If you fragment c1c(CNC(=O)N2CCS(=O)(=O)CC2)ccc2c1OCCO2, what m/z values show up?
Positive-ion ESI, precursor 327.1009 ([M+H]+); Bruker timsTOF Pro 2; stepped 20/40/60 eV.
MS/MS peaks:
70.029:4 77.039:10 91.054:3 93.071:3 105.033:4 121.065:5 123.044:13 131.049:2 133.991:4 136.043:6 149.060:100 162.023:23 191.049:11
